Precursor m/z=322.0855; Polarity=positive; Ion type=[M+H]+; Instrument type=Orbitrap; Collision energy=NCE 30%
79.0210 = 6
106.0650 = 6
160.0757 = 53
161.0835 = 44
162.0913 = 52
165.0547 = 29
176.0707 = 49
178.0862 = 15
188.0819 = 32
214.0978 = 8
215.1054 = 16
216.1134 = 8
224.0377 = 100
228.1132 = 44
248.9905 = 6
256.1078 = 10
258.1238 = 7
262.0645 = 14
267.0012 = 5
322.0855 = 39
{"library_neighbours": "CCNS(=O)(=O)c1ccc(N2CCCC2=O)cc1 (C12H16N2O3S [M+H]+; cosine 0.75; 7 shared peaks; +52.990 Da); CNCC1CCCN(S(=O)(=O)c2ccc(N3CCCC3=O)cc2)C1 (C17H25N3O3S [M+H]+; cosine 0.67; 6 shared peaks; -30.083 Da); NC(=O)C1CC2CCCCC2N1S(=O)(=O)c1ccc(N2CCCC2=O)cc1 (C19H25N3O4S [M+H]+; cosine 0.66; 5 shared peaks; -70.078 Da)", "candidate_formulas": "C14H15N3O4S (-0.3 ppm), C14H13ClFN5O (-3.2 ppm), C9H10F3N7O3 (-4.7 ppm); 36 CHNOPSFCl formulas within 5 ppm", "formula": "C14H15N3O4S", "fragments": "262.0645 C12H12N3O2S+; 224.0377 C10H10NO3S+; 162.0913 C10H12NO+; 161.0835 C10H11NO+; 160.0757 C10H10NO+; 106.0650 C7H8N+", "smiles": "Cc1cc(NS(=O)(=O)c2ccc(N3CCCC3=O)cc2)no1"}
